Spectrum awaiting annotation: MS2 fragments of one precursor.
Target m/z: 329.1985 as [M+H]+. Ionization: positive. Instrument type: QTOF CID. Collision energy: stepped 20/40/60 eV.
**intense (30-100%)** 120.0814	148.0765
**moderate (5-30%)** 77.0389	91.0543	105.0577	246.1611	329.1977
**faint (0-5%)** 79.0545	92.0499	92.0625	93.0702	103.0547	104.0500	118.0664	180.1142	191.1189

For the [M+H]+ case the neutral comes to 329.1985 - 1.0073 = 328.1912 Da.
Searched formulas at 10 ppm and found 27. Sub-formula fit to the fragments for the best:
C15H25FN4O3 +0.5 ppm, 95%
C16H29N2O3P -1.1 ppm, 100%
C18H24N4O2 +4.0 ppm, 100%
C13H25ClN8 +6.6 ppm, 100%
C11H21FN10O +8.7 ppm, 100%
Fragment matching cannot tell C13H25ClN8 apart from C18H24N4O2; the correct formula is C18H24N4O2 (+4.0 ppm, RDBE 9).
Identify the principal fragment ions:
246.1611 C14H20N3O+, loss of C4H5NO
148.0765 C9H10NO+, loss of C9H15N3O
120.0814 C8H10N+, loss of C10H15N3O2
105.0577 C7H7N+, loss of C11H18N3O2
104.0500 C7H6N+, loss of C11H19N3O2
91.0543 C7H7+, loss of C11H18N4O2
79.0545 C6H7+, loss of C12H18N4O2
77.0389 C6H5+, loss of C12H20N4O2; phenyl
Hence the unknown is Cc1cc(CN2CCN(C(=O)c3cccc(N(C)C)c3)CC2)no1, corresponding to C18H24N4O2.
